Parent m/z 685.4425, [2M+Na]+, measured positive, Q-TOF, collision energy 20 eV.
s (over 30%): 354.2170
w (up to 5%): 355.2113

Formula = C19H29N3O2
Rdbe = 7
